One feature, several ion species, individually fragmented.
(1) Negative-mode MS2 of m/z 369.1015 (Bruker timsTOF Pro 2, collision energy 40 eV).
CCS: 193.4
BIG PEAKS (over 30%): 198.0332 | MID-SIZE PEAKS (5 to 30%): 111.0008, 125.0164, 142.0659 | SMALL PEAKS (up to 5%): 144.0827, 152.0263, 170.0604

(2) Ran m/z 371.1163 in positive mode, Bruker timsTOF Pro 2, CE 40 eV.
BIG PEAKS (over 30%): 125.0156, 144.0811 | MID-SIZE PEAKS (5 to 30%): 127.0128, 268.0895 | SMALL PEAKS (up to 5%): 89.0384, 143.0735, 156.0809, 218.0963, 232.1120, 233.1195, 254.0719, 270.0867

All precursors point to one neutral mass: 370.1088 from 369.1015 as [M-H]-; 370.1090 from 371.1163 as [M+H]+.
1. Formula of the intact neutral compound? C20H19ClN2O3
2. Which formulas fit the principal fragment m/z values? from the [M-H]- precursor, 198.0332 C9H9ClNO2-; 170.0604 C11H8NO-; 142.0659 C10H8N-; 125.0164 C7H6Cl-; 111.0008 C6H4Cl-
3. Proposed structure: N(CC(=O)O)(Cc1ccc(Cl)cc1)C(=O)Cc1c[nH]c2cccc(C)c12
